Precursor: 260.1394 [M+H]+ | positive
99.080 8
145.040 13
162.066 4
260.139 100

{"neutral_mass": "259.1321", "formula": "C14H17N3O2", "fragments": "162.066 C8H8N3O+; 145.040 C8H5N2O+; 99.080 C6H11O+", "smiles": "CC1OCCC1(C)NC(=O)c1cccc2[nH]ncc12", "instrument": "Orbitrap ID-X", "collision_energy": "15% (normalized)"}
